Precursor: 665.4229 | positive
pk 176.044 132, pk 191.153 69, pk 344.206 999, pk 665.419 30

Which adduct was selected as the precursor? [2M+Na]+. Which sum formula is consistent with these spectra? C16H27N5O2. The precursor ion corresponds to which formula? C32H54N10NaO4+. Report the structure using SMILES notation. COc1nn(C)cc1NC(=O)N1CCN(C2CCCCC2)CC1. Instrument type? Bruker timsTOF Pro 2. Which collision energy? stepped 20/40/60 eV. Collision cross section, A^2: 278.0.
